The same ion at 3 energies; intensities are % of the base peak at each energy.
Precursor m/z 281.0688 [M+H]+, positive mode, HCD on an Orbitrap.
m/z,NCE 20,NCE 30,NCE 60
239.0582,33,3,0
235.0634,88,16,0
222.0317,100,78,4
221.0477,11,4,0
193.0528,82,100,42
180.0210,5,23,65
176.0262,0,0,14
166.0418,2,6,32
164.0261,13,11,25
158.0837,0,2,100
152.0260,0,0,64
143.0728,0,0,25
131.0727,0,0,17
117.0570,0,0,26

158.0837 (C10H10N2+) becomes the base peak at high energy, while 222.0317 (C11H9ClNO2+) holds that role at low energy.
Candidate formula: C13H13ClN2O3. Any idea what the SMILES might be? CC(=O)NC(Cc1c[nH]c2c(Cl)cccc12)C(=O)O.
